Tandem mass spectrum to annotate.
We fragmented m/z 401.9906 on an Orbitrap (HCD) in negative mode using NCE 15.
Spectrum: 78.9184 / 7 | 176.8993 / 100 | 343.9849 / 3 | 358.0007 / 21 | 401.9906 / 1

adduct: [M-H]-
neutral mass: 402.9990
precursor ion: C17H13BrN3O2S-
fragments: 358.0007 C16H13BrN3S-, 78.9184 Br-
neutral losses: CO2 (carbon dioxide) to 358.0007
diagnostic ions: 78.9184 = bromide
formula: C17H14BrN3O2S
rdbe: 12
class: Organoheterocyclic compounds > Azoles > Triazoles
groups: carboxylic acid; thioether; benzene ring; aryl bromide
smiles: O=C(O)CSc1nnc(Br)n1-c1ccc(C2CC2)c2ccccc12
name: Lesinurad
